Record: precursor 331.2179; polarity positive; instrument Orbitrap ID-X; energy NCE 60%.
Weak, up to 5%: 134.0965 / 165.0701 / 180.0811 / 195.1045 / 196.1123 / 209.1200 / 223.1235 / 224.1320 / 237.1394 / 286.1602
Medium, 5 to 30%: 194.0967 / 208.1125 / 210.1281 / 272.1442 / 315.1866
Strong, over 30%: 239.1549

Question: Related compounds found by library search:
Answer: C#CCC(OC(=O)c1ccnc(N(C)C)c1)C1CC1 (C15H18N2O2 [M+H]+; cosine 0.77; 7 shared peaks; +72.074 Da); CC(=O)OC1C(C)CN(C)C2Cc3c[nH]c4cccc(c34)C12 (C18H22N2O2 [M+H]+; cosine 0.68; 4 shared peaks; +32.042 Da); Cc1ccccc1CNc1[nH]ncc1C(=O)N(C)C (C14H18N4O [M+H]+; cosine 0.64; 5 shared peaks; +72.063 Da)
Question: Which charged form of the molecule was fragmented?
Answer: [M+H]+
Question: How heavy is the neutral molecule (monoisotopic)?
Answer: 330.2096
Question: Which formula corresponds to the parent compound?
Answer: C23H26N2
Question: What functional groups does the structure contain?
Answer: aniline nitrogen, benzene ring
Question: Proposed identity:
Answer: Leucomalachite green
Question: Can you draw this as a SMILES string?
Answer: CN(C)c1ccc(C(c2ccccc2)c2ccc(N(C)C)cc2)cc1
